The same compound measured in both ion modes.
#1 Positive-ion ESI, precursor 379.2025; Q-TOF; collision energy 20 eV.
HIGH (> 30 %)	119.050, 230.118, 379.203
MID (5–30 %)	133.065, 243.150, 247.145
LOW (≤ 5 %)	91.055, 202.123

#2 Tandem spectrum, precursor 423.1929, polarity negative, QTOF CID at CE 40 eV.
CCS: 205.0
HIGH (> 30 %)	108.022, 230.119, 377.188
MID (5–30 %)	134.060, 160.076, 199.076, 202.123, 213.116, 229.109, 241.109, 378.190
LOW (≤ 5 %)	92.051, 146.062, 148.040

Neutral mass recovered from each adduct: 378.1952 from 379.2025 as [M+H]+, 378.1947 from 423.1929 as [M+HCOO]-.
Formula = C23H26N2O3
Fragments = from the [M+H]+ precursor, 247.145 C14H19N2O2+, 243.150 C15H19N2O+, 230.118 C14H16NO2+, 133.065 C9H9O+, 119.050 C8H7O+
Smiles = Cc1ccc(C(=O)N2CCCC(C(=O)NCc3ccc4c(c3)COC4)C2)cc1
